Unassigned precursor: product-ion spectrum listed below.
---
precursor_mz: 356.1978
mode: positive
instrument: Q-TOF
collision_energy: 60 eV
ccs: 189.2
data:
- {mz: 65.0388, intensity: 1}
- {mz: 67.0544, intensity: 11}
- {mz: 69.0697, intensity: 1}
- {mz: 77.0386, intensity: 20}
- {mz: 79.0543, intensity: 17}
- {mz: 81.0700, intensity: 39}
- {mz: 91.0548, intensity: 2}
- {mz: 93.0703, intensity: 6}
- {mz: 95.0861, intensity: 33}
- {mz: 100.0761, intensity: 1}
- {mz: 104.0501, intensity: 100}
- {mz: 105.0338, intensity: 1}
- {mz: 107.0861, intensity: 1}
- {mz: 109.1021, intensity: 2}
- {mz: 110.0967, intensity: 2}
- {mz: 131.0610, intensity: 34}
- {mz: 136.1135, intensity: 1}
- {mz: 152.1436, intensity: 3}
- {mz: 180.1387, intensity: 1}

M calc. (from [M+H]+): 356.1978 - 1.0073 = 355.1905 Da
Elemental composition C20H25N3O3 (+2.6 ppm, RDBE 10), picked from 42 formulas within 10 ppm.
Product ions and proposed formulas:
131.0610 C8H7N2+, loss of C12H19NO3
104.0501 C7H6N+, loss of C13H20N2O3
95.0861 C7H11+, loss of C13H15N3O3
81.0700 C6H9+, loss of C14H17N3O3
79.0543 C6H7+, loss of C14H19N3O3
77.0386 C6H5+, loss of C14H21N3O3; phenyl
67.0544 C5H7+, loss of C15H19N3O3
Observed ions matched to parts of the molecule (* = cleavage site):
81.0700 *C1CCCCC1*
79.0543 *c1ccccc1
77.0386 *c1ccccc1
All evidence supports C20H25N3O3 with the connectivity CC1CCN(C(=O)COc2nnc(-c3ccccc3)o2)C2CCCCC12.
